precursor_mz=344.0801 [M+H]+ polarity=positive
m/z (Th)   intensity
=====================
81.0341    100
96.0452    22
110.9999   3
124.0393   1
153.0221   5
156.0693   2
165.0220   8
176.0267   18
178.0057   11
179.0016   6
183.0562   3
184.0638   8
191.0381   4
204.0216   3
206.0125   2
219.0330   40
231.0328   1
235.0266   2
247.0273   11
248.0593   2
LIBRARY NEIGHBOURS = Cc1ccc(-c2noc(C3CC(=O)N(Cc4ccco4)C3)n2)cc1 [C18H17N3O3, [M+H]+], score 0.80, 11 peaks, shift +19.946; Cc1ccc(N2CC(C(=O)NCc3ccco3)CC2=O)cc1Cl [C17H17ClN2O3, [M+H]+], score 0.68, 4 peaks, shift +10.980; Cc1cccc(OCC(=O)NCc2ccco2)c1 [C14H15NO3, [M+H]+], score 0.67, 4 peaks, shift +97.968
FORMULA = C17H14ClN3O3
FRAGMENTS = 247.0273 C12H8ClN2O2+; 219.0330 C11H8ClN2O+; 179.0016 C8H4ClN2O+; 178.0057 C9H5ClNO+; 165.0220 C8H6ClN2+; 153.0221 C7H6ClN2+; 96.0452 C5H6NO+; 81.0341 C5H5O+
GROUPS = lactam; benzene ring; furan; aryl chloride
SMILES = n1c(-c2cccc(Cl)c2)noc1C1CC(=O)N(Cc2ccco2)C1
INSTRUMENT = Bruker timsTOF Pro 2
COLLISION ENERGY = 40 eV
CCS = 179.2
